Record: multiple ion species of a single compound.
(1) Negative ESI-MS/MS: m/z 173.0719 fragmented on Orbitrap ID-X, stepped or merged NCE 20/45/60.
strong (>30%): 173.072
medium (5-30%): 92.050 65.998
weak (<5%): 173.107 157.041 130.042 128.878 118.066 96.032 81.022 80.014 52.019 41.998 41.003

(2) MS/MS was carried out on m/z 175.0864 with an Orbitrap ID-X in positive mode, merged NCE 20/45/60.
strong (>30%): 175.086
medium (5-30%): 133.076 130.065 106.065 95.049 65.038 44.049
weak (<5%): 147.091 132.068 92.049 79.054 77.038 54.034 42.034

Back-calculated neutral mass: 174.0792 from 173.0719 as [M-H]-, 174.0791 from 175.0864 as [M+H]+.
Best-fit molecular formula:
C10H10N2O
Assigned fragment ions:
from the [M+H]+ precursor, 133.076 C8H9N2+; 130.065 C9H8N+; 106.065 C7H8N+; 92.049 C6H6N+; 44.049 C2H6N+
Which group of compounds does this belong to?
Azolines / Pyrazolines
Best-matching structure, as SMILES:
c1cccc(N2N=C(C)CC2=O)c1
Proper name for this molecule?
edaravone
Source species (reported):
Homo sapiens
